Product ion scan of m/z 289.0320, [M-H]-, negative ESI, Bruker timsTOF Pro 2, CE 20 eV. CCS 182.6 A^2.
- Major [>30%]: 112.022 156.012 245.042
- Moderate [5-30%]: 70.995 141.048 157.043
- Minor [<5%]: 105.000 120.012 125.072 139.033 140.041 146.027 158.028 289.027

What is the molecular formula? C10H14N2O4S2. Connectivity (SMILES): Cc1sc(CCNS(=O)(=O)C2CC2)nc1C(=O)O. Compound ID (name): 2-(2-cyclopropanesulfonamidoethyl)-5-methyl-1,3-thiazole-4-carboxylic acid.
